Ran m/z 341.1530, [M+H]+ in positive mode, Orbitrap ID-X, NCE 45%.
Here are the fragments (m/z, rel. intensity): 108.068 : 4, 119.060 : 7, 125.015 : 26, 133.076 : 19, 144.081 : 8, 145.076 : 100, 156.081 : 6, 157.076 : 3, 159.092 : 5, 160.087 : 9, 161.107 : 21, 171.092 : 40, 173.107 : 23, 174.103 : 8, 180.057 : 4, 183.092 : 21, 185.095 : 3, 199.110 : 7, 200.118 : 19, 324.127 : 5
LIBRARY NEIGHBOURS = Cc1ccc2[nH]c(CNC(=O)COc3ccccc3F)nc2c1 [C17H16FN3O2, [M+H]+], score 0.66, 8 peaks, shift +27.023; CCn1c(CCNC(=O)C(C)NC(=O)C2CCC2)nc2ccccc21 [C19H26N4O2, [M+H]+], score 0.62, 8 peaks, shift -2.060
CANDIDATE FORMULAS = C19H21ClN4 (+0.7 ppm), C16H21F5O2 (-1.3 ppm), C15H22FN4O2P (-2.1 ppm), C13H25FN2O5S (-3.2 ppm); 31 CHNOPSFCl formulas within 5 ppm
FORMULA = C19H21ClN4
SMILES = c12ccccc1NC1(CCNCC1)C(=NCc1cccc(Cl)c1)N2
NAME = Liproxstatin-1
